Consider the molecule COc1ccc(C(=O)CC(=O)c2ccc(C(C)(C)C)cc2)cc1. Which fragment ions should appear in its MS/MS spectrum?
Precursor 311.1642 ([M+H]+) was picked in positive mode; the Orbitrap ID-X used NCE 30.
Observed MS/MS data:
intense (> 30 %) | 135.0440 [C8H7O2+],161.0960 [C11H13O+]
moderate (5–30 %) | 177.0547 [C10H9O3+],311.1646 [C20H23O3+]
